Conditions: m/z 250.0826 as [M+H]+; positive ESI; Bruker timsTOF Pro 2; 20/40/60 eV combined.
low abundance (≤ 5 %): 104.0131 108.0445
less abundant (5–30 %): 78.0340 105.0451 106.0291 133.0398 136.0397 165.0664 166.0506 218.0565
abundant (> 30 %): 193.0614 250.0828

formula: C11H11N3O4
smiles: n1(C)c(=O)n(C)c(=O)c2cc(C(=O)OC)cnc21
